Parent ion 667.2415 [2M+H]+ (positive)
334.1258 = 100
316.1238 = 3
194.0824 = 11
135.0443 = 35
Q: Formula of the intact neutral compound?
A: C18H17F2NO3
Q: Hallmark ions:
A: 135.0443 = methylenedioxybenzyl or methoxybenzoyl
Q: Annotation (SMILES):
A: COc1ccccc1C(=O)N1CC(O)CC1c1cc(F)ccc1F
Q: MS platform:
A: Bruker timsTOF Pro 2
Q: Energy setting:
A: 40 eV
Q: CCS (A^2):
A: 233.4
